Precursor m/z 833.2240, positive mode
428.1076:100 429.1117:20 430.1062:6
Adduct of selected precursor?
[2M+Na]+
What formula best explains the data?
C19H23N3O3S2
Instrument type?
Bruker timsTOF Pro 2
CE:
40 eV
CCS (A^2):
277.8
